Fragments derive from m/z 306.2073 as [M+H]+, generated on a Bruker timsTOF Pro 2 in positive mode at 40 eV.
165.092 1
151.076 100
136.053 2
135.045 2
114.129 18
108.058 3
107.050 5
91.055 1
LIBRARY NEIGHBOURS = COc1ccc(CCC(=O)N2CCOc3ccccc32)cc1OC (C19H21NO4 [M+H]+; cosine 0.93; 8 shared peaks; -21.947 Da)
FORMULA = C18H27NO3
FRAGMENTS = 151.076 C9H11O2+, 114.129 C7H16N+, 107.050 C7H7O+
DIAGNOSTIC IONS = 107.050 = hydroxybenzyl
RDBE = 6
GROUPS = amide; methoxy; benzene ring; long alkyl chain
SMILES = COc1ccc(CCC(=O)N2CCCCCCC2)cc1OC
